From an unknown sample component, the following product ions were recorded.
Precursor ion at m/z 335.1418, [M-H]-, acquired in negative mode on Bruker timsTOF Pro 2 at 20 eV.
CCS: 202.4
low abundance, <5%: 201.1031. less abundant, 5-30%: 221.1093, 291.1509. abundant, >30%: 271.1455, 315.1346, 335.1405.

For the [M-H]- case the neutral comes to 335.1418 + 1.0073 = 336.1491 Da.
Mass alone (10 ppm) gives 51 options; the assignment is C17H21FN2O4, error +1.6 ppm, RDBE 8.
Breaking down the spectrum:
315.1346 C17H19N2O4-, loss of hydrogen fluoride (FH)
291.1509 C16H20FN2O2-, loss of carbon dioxide (CO2)
271.1455 C16H19N2O2-, loss of CHFO2
221.1093 C12H14FN2O-, loss of C5H6O3
Hence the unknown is CC(C)C(=O)N1CCC(C(=O)Nc2ccc(C(=O)O)cc2F)CC1, corresponding to C17H21FN2O4.
